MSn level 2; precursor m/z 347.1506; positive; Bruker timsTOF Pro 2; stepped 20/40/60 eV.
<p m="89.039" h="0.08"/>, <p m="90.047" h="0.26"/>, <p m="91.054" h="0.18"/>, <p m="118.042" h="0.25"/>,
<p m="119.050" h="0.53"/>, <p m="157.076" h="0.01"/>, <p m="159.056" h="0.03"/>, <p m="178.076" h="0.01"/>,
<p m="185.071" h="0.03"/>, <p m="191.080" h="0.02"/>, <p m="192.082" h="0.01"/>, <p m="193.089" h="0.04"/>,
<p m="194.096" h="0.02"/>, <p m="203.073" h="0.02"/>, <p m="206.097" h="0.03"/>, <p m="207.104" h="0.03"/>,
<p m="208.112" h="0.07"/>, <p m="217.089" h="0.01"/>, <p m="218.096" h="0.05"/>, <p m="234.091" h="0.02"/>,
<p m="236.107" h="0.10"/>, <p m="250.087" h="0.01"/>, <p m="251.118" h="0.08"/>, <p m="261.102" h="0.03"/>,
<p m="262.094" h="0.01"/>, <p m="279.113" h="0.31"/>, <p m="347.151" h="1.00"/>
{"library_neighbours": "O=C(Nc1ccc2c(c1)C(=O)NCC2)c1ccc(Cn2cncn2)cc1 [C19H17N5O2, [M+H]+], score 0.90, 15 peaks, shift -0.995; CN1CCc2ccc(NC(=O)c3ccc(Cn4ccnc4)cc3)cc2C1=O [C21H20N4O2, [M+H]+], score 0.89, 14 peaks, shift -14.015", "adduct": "[M+H]+", "candidate_formulas": "C20H18N4O2 (+1.0 ppm), C10H27N4O5PS (-1.9 ppm), C14H20F2N4O4 (-5.6 ppm), C15H26F4S2 (+6.1 ppm), C11H21F3N4O5 (-8.9 ppm); 72 CHNOPSFCl formulas within 10 ppm", "formula": "C20H18N4O2", "precursor_ion": "C20H19N4O2+", "rdbe": "14", "groups": "amide, lactam, benzene ring, imidazole", "smiles": "c1cc2c(cc1NC(=O)c1ccc(Cn3ccnc3)cc1)C(=O)NCC2", "name": "4-[(1H-imidazol-1-yl)methyl]-N-(1-oxo-1,2,3,4-tetrahydroisoquinolin-7-yl)benzamide"}
